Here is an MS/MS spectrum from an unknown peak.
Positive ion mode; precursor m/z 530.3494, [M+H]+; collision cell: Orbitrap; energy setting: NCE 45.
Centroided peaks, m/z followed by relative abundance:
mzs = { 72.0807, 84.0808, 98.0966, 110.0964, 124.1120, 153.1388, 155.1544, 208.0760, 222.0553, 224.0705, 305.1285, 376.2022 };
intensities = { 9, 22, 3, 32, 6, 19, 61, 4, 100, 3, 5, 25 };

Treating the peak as [M+H]+ leaves a neutral of 530.3494 - 1.0073 = 529.3421 Da.
Neutral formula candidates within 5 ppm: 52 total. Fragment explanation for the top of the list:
C21H48FN7O5S -0.1 ppm, 96%
C24H45ClFN9O +0.3 ppm, 100%
C23H45FN9O2P +0.6 ppm, 97%
C32H43N5O2 +0.8 ppm, 100%
C20H46F2N9O3P -1.5 ppm, 90%
Equal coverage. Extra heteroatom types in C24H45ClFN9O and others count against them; C32H43N5O2 stands (+0.8 ppm, RDBE 14).
Assign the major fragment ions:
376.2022 C23H26N3O2+, loss of C9H18N2
305.1285 C19H17N2O2+, loss of C13H27N3
222.0553 C14H8NO2+, loss of C18H36N4
155.1544 C9H19N2+, loss of C23H25N3O2
153.1388 C9H17N2+, loss of C23H27N3O2
124.1120 C8H14N+, loss of C24H30N4O2
110.0964 C7H12N+, loss of C25H32N4O2
84.0808 C5H10N+, loss of C27H34N4O2; tetrahydropyridinium (piperidine type)
72.0807 C4H10N+, loss of C28H34N4O2
Substructure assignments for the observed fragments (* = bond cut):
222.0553 *C(=O)c1ccc(C(*)=O)c(Nc2ccccc2)c1
ID: C1CC(N2CCCC2)CCN1C(=O)c1ccc(C(=O)N2CCC(N3CCCC3)CC2)c(Nc2ccccc2)c1  FORMULA: C32H43N5O2
